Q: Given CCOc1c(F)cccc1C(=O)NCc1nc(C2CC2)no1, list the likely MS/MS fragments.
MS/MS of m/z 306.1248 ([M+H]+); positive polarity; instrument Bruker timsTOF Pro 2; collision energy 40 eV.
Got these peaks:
83.029:7 / 91.054:4 / 111.024:8 / 139.020:100 / 139.056:19 / 149.040:7 / 167.051:5
Collision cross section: 168.7
